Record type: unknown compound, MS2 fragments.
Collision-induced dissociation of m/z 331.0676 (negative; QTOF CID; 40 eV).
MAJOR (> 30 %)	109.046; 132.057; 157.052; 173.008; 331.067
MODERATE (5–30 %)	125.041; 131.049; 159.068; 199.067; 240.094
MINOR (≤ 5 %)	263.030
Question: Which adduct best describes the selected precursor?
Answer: [M-H]-
Question: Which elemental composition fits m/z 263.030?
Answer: C12H8FN2O2S-
Question: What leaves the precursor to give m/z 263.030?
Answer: C3H4N2
Question: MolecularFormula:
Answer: C15H13FN4O2S
Question: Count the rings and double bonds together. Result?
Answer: 11
Question: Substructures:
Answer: sulfonamide, benzene ring, pyridine, pyrazole, aryl fluoride
Question: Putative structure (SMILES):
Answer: Cc1cc(S(=O)(=O)Nc2cnccc2-n2cccn2)ccc1F
Question: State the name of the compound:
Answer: 4-fluoro-3-methyl-N-[4-(1H-pyrazol-1-yl)pyridin-3-yl]benzene-1-sulfonamide
